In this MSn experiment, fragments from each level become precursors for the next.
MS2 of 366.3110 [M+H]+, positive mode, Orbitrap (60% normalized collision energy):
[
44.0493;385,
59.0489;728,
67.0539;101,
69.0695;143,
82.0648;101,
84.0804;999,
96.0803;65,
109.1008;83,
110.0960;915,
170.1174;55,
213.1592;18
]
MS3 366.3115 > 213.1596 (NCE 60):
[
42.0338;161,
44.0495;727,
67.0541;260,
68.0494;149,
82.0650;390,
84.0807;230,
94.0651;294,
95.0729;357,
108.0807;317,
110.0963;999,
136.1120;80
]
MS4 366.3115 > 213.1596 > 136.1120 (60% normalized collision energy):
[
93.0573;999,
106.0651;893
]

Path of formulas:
C21H40N3O2+ -(C10H19N)-> C11H21N2O2+ -(C2H7NO2)-> C9H14N+
formula	C21H39N3O2
smiles	CCC(OC1CCCC1)C(=O)NCC1(N2CCCCC2)CCN(C)CC1
